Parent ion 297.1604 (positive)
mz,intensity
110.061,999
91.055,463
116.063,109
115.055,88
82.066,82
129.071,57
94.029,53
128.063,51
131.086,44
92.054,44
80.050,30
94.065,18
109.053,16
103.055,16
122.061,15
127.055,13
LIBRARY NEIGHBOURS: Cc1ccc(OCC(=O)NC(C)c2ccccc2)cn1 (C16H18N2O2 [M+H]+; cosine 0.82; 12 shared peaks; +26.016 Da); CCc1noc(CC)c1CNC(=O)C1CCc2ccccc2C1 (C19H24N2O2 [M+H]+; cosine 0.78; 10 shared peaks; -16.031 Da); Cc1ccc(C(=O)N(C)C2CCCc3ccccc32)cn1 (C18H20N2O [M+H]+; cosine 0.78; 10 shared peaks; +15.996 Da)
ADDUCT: [M+H]+
NEUTRAL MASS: 296.1525
FORMULA: C18H20N2O2
FRAGMENTS: 129.071 C10H9+; 128.063 C10H8+; 116.063 C9H8+; 115.055 C9H7+; 110.061 C6H8NO+; 94.029 C5H4NO+; 91.055 C7H7+; 82.066 C5H8N+
DIAGNOSTIC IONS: 91.055 = benzyl/tropylium
SMILES: Cc1ccc(OCC(=O)NC(c2ccccc2)C2CC2)cn1
INSTRUMENT: Bruker timsTOF Pro 2
COLLISION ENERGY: 60 eV
CCS: 171.5
